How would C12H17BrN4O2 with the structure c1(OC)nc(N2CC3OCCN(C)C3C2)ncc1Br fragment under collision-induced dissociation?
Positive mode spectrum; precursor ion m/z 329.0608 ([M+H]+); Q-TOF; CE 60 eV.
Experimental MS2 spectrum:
strong (>30%): 107.0609 [C6H7N2+] 186.9507 [C5H4BrN2O+]
medium (5-30%): 80.0375 [C4H4N2+] 82.0660 [C5H8N+] 92.0372 [C5H4N2+] 93.0446 [C5H5N2+] 117.9291 119.9211 146.9319 147.9393 158.9558 [C4H4BrN2+] 213.9615 [C6H5BrN3O+] 215.9773 [C6H7BrN3O+] 227.9776 [C7H7BrN3O+] 238.9694 241.9931 [C8H9BrN3O+]
